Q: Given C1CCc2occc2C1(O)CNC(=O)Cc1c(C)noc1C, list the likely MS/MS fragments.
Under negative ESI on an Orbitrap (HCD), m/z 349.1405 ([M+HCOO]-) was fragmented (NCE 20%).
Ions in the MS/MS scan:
intense [30-100%]: [303.1349, 44.9978]
moderate [5-30%]: [262.1080]
faint [0-5%]: [135.0448, 126.0557, 112.0405]
